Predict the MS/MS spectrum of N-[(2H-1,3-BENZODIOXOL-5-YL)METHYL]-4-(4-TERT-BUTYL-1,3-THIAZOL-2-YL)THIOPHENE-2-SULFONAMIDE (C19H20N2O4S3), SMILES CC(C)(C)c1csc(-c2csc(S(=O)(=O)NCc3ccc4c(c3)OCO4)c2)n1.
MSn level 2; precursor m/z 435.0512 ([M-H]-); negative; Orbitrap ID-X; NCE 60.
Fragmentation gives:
64.9697 100
222.0416 60
63.9619 27
236.0448 10
165.9787 10
93.0341 6
118.0294 4
